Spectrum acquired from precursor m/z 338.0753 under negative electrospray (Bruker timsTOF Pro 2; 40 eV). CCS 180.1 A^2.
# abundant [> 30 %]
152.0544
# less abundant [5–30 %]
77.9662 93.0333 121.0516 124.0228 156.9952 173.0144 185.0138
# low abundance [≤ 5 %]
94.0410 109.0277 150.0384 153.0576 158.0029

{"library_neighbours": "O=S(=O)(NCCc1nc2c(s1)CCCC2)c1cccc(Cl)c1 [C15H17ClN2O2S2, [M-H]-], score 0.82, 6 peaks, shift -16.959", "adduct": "[M-H]-", "formula": "C13H17N5O2S2", "smiles": "Nc1ncc(S(=O)(=O)NCCc2nc3c(s2)CCCC3)cn1"}
